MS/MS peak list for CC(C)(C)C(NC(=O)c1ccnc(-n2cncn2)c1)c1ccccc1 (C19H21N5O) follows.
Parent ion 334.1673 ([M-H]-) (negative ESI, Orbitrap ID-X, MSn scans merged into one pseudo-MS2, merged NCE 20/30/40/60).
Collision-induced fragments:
- above 30% of base peak: 68.025 [C2H2N3-], 118.041, 277.097 [C15H11N5O-], 334.167 [C19H20N5O-]
- 5-30%: 41.014, 91.030 [C5H3N2-], 145.052 [C7H5N4-]
- below 5%: 40.007, 41.998 [CNO-], 117.033, 249.078
